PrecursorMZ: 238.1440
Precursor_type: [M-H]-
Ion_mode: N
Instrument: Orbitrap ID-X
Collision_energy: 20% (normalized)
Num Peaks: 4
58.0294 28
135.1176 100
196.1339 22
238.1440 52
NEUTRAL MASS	239.1521
FORMULA	C13H21NO3
GROUPS	carboxylic acid; amide
SMILES	CCCC=CC=CCC(CC(=O)O)NC(C)=O
NAME	(5E,7E)-3-acetamidoundeca-5,7-dienoic acid
